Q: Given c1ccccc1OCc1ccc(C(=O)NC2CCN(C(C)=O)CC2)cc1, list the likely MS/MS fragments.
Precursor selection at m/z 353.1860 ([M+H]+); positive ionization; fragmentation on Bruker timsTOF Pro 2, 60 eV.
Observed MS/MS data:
<peaks>
  <ion mz="118.042" h="49.5"/>
  <ion mz="90.047" h="100.0"/>
  <ion mz="89.039" h="20.1"/>
</peaks>
CCS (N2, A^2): 198.6
